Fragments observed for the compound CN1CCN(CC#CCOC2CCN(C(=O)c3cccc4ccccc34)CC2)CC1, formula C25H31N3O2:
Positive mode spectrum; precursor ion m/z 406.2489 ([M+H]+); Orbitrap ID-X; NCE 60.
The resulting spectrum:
Mass	relative abundance
58.0648	0.069
70.0648	0.158
91.0539	0.045
98.0835	0.028
113.1070	0.059
145.0646	0.060
155.0488	1.000
